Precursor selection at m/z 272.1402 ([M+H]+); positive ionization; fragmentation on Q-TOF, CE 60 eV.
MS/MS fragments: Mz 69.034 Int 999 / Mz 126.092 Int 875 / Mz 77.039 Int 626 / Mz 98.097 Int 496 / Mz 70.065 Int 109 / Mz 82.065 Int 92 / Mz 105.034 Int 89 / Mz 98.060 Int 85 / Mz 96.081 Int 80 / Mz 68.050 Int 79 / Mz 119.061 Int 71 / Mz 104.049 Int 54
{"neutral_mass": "271.1321", "precursor_ion": "C15H18N3O2+", "fragments": "126.092 C7H12NO+, 98.097 C6H12N+, 77.039 C6H5+, 70.065 C4H8N+, 69.034 C4H5O+", "formula": "C15H17N3O2", "rdbe": "9", "groups": "lactam; benzene ring", "smiles": "CCC(c1nnc(-c2ccccc2)o1)N1CCCC1=O"}
